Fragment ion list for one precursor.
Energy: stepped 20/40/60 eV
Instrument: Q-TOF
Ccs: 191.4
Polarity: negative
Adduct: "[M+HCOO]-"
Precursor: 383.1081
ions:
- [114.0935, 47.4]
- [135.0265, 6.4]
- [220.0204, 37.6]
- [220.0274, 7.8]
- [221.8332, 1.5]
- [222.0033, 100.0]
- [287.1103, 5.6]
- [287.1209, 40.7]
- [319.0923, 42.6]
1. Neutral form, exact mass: 338.1100
2. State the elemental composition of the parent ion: C17H20FN2O5S-
3. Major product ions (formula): 319.0923 C16H16FN2O2S-, 222.0033 C10H5FNO2S-, 114.0935 C6H12NO-
4. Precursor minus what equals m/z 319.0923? CH4O3
5. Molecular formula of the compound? C16H19FN2O3S
6. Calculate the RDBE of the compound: 8
7. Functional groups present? amide; benzene ring; aryl fluoride
8. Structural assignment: CC(C)CNC(=O)CS(=O)Cc1coc(-c2cccc(F)c2)n1
